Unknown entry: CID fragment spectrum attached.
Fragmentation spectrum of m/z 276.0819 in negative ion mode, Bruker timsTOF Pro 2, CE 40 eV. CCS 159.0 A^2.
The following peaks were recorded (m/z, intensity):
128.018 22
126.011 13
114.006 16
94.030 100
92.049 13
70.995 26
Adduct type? [M-H]-. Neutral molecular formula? C13H15N3O2S. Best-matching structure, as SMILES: Cc1csc(=O)n1CC(=O)NCCc1cccnc1.
